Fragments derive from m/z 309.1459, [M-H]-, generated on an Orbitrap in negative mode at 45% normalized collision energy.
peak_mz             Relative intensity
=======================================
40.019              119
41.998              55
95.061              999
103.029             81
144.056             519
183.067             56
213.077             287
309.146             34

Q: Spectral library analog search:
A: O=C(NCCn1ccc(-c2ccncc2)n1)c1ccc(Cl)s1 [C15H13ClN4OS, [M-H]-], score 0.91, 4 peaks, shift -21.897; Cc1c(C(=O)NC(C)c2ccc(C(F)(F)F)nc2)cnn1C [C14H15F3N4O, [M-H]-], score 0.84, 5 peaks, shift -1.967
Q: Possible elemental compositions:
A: C8H19F5N6O (-2.8 ppm), C16H18N6O (-3.3 ppm), C8H20ClFN10 (-4.3 ppm); 17 CHNOPSFCl formulas within 5 ppm
Q: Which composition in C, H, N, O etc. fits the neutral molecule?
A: C16H18N6O
Q: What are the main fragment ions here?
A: 213.077 C11H9N4O-, 183.067 C10H7N4-, 144.056 C8H6N3-, 103.029 C6H3N2-, 95.061 C5H7N2-, 41.998 CNO-, 40.019 C2H2N-
Q: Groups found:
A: amide, pyridine, pyrazole
Q: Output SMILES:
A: Cc1cc(C)n(CCNC(=O)c2cc(-c3ccccn3)n[nH]2)n1
